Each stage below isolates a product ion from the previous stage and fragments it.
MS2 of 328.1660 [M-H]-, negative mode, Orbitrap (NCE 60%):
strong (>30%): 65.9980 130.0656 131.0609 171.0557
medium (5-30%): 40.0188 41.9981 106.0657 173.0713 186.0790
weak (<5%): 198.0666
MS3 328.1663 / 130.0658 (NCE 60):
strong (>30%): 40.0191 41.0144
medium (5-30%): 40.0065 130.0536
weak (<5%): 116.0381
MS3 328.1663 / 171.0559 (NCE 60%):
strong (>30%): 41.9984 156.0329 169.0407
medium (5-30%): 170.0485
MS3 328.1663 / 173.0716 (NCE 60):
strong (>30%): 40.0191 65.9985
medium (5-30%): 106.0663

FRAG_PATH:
C18H22N3O3-, minus C8H15NO2 gives C10H7N2O-
C18H22N3O3-, minus C8H13NO2 gives C10H9N2O-
{"formula": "C18H23N3O3", "smiles": "CCC1(C)COCCN1C(=O)c1cc(=O)n(-c2ccc(C)cc2)[nH]1", "name": "5-(3-ethyl-3-methylmorpholine-4-carbonyl)-2-(4-methylphenyl)-2,3-dihydro-1H-pyrazol-3-one"}
